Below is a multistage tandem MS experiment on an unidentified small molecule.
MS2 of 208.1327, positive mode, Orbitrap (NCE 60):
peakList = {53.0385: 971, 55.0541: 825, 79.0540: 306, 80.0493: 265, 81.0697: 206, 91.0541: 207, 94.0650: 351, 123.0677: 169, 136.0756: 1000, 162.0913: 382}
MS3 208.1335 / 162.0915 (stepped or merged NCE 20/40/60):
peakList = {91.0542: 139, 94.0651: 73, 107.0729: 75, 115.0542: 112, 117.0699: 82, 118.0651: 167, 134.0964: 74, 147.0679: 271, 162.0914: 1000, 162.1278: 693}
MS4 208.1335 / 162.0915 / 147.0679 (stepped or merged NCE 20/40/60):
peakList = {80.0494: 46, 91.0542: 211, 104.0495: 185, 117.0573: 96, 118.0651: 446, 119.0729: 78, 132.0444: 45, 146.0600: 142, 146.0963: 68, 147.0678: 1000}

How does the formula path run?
C12H18NO2+, minus C2H6O gives C10H12NO+, minus CH3 gives C9H9NO+
ADDUCT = [M+H]+
FORMULA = C12H17NO2
SMILES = C1CCCCC1c1cc(C)cc(=O)n1O
NAME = Ciclopirox
